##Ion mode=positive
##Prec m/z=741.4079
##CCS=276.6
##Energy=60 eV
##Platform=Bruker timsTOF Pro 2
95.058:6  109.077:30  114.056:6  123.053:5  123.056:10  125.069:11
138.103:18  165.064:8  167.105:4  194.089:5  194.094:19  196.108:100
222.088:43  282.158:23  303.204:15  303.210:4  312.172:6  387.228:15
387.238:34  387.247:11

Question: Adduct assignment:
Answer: [2M+H]+
Question: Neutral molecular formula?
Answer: C20H26N4O3
Question: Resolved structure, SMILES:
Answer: CCc1ccc(CC)c(NC(=O)C2OCC(=O)N(C)C2c2cnn(C)c2)c1
Question: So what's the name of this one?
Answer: rac-(2R,3S)-N-(2,5-diethylphenyl)-4-methyl-3-(1-methyl-1H-pyrazol-4-yl)-5-oxomorpholine-2-carboxamide
